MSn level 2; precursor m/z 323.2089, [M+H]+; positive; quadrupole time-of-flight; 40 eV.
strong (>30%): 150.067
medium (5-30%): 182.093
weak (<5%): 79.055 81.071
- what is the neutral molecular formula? C16H26N4O3
- What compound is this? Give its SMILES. COCCc1cc(NC(=O)N2CCOCC3(CCC3)C2)n(C)n1
- Putative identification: N-[3-(2-methoxyethyl)-1-methyl-1H-pyrazol-5-yl]-6-oxa-9-azaspiro[3.6]decane-9-carboxamide
